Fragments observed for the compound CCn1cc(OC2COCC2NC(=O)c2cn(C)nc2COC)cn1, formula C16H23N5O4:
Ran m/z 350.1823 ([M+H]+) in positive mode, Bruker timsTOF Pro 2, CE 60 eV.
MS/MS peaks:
strong (>30%): 109.040 123.056 132.056 150.067 205.073
medium (5-30%): 95.061 97.041 120.056 122.048 122.072 138.067 148.051 149.058 160.051 177.078 178.062 187.062
weak (<5%): 105.045 135.056 162.067
CCS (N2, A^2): 181.8
